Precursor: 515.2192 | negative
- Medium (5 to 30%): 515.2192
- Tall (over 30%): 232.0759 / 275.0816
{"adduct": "[M-H]-", "candidate_formulas": "C25H35F3N2O4S (-0.9 ppm), C23H29F5N6O2 (-1.4 ppm), C31H28N6O2 (-1.7 ppm), C15H36F3N6O8P (-3.8 ppm), C29H35F2O4P (+4.6 ppm); 163 CHNOPSFCl formulas within 5 ppm", "formula": "C31H28N6O2", "fragments": "275.0816 C17H11N2O2-; 232.0759 C16H10NO-", "rdbe": "21", "smiles": "C1(c2c(CNCc3ccc4ccn(Cc5cn(C)cn5)c4c3)[nH]c3ccccc23)NC(=O)c2ccc(O)cc21", "instrument": "Orbitrap ID-X", "collision_energy": "30% (normalized)"}
